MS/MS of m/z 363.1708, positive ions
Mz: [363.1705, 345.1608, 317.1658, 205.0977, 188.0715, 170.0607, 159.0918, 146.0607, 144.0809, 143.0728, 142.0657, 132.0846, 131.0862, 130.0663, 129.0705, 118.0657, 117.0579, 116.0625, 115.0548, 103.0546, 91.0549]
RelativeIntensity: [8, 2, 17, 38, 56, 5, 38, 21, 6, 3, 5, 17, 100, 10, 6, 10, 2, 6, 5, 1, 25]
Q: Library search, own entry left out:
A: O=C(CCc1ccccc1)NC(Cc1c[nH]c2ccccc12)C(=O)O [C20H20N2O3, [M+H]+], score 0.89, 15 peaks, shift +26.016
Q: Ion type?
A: [M+H]+
Q: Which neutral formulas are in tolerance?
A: C14H24ClFN6O2 (+0.5 ppm), C13H24FN6O3P (+1.0 ppm), C22H22N2O3 (+1.3 ppm), C17H31ClN2S2 (+5.0 ppm), C27H22O (-9.8 ppm); 77 CHNOPSFCl formulas within 10 ppm
Q: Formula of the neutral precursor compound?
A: C22H22N2O3
Q: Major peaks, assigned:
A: 317.1658 C21H21N2O+; 205.0977 C11H13N2O2+; 188.0715 C11H10NO2+; 159.0918 C10H11N2+; 146.0607 C9H8NO+; 131.0862 C10H11+; 118.0657 C8H8N+; 91.0549 C7H7+
Q: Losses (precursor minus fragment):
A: CH2O2 (formic acid (or H2O + CO)) to 317.1658
Q: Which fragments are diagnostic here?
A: 159.0918 = tryptophan immonium; 130.0663 = indolylmethyl (quinolinium); 91.0549 = benzyl/tropylium
Q: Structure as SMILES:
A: O=C(NC(Cc1c[nH]c2ccccc12)C(=O)O)C1CCc2ccccc2C1
Q: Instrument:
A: Bruker timsTOF Pro 2
Q: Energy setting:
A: stepped 20/40/60 eV
Q: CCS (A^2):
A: 181.5
